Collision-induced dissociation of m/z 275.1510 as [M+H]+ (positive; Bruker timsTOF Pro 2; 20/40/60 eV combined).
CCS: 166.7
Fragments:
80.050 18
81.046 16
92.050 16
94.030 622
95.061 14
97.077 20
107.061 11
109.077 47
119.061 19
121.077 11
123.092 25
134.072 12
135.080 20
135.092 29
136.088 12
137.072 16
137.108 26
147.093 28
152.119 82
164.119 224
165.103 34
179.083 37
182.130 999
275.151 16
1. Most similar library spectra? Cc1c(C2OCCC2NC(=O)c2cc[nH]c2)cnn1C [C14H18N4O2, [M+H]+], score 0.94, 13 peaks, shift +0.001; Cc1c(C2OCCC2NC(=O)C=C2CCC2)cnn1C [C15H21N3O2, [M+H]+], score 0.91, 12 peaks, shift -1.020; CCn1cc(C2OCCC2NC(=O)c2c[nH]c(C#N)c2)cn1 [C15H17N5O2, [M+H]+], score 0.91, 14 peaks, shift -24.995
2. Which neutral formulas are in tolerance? C9H21F3N4S (-0.7 ppm), C14H18N4O2 (+2.7 ppm), C9H18F4N4O (+7.5 ppm), C11H22N4O2S (-9.6 ppm); 13 CHNOPSFCl formulas within 10 ppm
3. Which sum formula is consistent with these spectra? C14H18N4O2
4. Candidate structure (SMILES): CCn1cc(C2OCCC2NC(=O)c2cc[nH]c2)cn1
5. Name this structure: N-[(2R,3S)-2-(1-ethyl-1H-pyrazol-4-yl)oxolan-3-yl]-1H-pyrrole-3-carboxamide
